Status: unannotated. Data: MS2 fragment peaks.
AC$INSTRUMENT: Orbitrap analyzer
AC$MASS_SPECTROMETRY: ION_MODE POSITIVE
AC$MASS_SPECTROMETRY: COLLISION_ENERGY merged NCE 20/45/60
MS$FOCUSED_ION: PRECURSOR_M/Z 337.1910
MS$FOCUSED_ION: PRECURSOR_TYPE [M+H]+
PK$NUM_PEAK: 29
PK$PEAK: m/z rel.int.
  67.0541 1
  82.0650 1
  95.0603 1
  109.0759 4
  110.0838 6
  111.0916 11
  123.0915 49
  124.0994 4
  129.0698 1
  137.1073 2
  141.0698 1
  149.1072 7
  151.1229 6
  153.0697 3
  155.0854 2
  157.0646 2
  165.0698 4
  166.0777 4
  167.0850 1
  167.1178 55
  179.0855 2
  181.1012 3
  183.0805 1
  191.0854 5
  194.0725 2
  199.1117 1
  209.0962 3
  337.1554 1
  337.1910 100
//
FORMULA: C21H24N2O2
SMILES: Cc1nn(CC(O)COc2ccc(-c3ccccc3)cc2)c(C)c1C
